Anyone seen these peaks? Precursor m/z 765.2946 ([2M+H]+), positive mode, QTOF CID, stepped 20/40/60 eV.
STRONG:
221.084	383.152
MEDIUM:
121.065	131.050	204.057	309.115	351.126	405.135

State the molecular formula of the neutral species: C20H19FN4O3. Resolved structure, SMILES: COC(=O)CC(NC(=O)c1nc(C)n(-c2ccc(F)cc2)n1)c1ccccc1.
